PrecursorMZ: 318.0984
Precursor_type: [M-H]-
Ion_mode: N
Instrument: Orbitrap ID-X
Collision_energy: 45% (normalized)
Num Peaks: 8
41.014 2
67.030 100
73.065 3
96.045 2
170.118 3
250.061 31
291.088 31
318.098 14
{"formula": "C17H13N5O2", "groups": "ester, methoxy, benzene ring, pyridine, indole, pyrimidine", "smiles": "COC(=O)c1cc2c([nH]c3ccccc32)c(-c2ccnc(N)n2)n1"}
